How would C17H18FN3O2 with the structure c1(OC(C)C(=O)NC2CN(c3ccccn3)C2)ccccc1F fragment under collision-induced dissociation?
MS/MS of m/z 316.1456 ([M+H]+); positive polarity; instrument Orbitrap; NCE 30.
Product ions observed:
133.0758, 1000 C8H9N2+
132.0680, 881 C8H8N2+
316.1454, 359 C17H19FN3O2+
205.1210, 230 C11H15N3O+
176.1181, 119 C10H14N3+
149.0945, 111 C8H11N3+
176.0819, 95 C9H10N3O+
107.0602, 78 C6H7N2+
119.0602, 76 C7H7N2+
131.0603, 76 C8H7N2+
204.1132, 65 C11H14N3O+
148.0867, 38 C8H10N3+
187.1103, 34 C11H13N3+
95.0602, 22 C5H7N2+
